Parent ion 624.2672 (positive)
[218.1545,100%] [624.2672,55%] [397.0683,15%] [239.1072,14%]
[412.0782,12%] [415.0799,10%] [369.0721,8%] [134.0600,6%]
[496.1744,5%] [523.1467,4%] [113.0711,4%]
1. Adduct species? [M+H]+
2. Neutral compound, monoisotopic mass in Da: 623.2600
3. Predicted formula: C32H41N5O4S2
4. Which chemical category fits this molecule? Toluenes
5. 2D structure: COc1cc(C)c(Sc2cnc(NC(=O)c3ccc(CNC(C)C(C)(C)C)cc3)s2)cc1C(=O)N1CCN(C(C)=O)CC1
6. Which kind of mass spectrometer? Orbitrap ID-X
7. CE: NCE 20%
